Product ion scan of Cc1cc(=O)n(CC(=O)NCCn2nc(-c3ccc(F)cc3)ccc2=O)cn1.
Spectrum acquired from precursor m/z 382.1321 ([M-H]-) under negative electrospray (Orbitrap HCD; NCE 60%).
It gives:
# over 30%
189.0468 [C10H6FN2O-]
# 5 to 30%
41.0029 [C2HO-] 83.0249 109.0406 [C5H5N2O-]
# up to 5%
41.9982 [CNO-] 123.0565 [C6H7N2O-] 175.0438
